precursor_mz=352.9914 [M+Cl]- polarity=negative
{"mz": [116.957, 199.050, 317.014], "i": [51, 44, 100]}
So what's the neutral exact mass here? 318.0230
Formula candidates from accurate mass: C11H9F3N4S2 (-0.2 ppm), C12H9ClF2N2O4 (+0.3 ppm), C16H3F5N2 (+1.1 ppm), C15H11ClN2O2S (-3.1 ppm); 44 CHNOPSFCl formulas within 5 ppm
Write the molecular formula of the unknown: C15H11ClN2O2S
Exercise: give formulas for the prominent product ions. 317.014 C15H10ClN2O2S-, 199.050 C11H7N2O2-, 116.957 C4H2ClS-
Predicted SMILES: O=C(NCc1ccnc(-c2ccco2)c1)c1ccc(Cl)s1
Instrument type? Orbitrap ID-X
Collision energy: NCE 15/20/60 merged
